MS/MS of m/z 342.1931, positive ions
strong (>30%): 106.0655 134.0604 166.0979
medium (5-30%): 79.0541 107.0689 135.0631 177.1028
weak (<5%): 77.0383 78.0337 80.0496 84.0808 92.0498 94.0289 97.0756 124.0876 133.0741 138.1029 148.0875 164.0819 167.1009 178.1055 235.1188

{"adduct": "[M+H]+", "formula": "C18H23N5O2", "fragments": "235.1188 C11H15N4O2+; 177.1028 C10H13N2O+; 166.0979 C8H12N3O+; 134.0604 C8H8NO+; 106.0655 C7H8N+; 94.0289 C5H4NO+; 77.0383 C6H5+", "smiles": "C1CC1n1cccc1C(=O)N1CCOC(c2ccnc(N(C)C)n2)C1", "instrument": "Bruker timsTOF Pro 2", "collision_energy": "40 eV", "ccs": "185.1"}
